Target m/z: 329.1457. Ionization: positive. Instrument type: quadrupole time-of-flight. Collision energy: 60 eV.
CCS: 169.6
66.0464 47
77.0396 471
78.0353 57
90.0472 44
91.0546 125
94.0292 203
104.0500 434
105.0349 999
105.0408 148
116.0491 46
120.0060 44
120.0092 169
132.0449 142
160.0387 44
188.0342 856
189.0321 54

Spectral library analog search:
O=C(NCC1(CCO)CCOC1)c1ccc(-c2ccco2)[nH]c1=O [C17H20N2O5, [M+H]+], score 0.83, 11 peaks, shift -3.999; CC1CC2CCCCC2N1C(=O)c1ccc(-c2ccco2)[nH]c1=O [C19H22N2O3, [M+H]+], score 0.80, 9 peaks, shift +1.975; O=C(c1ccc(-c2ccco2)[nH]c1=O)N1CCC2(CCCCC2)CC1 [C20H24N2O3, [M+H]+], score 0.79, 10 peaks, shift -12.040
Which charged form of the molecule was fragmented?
[M+Na]+
Neutral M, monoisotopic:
306.1580
Formula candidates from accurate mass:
C9H19FN8O3 (+0.2 ppm), C11H22F4N2O3 (-0.6 ppm), C16H22N2O4 (-4.8 ppm), C16H28ClFS (-6.4 ppm); 24 CHNOPSFCl formulas within 10 ppm
From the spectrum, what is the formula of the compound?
C16H22N2O4
Precursor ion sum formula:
C16H22N2NaO4+
Give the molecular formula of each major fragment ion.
105.0349 C7H5O+; 94.0292 C5H4NO+; 77.0396 C6H5+
Diagnostic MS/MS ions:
91.0546 = benzyl/tropylium, 77.0396 = phenyl
Write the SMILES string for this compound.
C(C)(OCc1cccc(OC)c1)C(=O)N1CCNC(=O)CC1
Title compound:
1-{2-[(3-methoxyphenyl)methoxy]propanoyl}-1,4-diazepan-5-one
